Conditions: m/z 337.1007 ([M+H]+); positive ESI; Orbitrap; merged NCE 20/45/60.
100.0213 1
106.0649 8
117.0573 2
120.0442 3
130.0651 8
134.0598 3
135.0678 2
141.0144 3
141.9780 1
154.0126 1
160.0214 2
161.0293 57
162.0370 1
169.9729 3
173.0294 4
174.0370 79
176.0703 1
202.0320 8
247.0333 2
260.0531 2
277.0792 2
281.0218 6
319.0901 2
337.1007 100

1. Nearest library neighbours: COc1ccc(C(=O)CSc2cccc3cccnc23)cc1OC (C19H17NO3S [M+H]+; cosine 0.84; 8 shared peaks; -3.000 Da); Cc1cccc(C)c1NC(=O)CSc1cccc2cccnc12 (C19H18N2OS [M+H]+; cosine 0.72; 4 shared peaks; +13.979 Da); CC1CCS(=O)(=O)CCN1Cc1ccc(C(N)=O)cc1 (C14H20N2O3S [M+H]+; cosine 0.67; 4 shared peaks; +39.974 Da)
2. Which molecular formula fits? C19H16N2O2S
3. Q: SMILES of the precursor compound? CC(=O)Nc1ccc(C(=O)CSc2cccc3cccnc23)cc1
